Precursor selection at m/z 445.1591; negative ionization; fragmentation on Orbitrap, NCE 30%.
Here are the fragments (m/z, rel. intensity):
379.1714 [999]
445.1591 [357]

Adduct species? [M+Cl]-. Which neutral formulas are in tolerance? C15H31ClF4N4S (+0.7 ppm), C22H28F2O5 (-1.9 ppm), C17H31FN2O6S (+2.5 ppm), C17H31F5O3S (-4.2 ppm); 55 CHNOPSFCl formulas within 5 ppm. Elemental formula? C22H28F2O5. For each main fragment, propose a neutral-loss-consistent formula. 379.1714 C21H25F2O4-. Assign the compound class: Lipids and lipid-like molecules > Steroids and steroid derivatives > Hydroxysteroids. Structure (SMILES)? CC1CC2C3CC(F)C4=CC(=O)C=CC4(C)C3(F)C(O)CC2(C)C1(O)C(=O)CO.
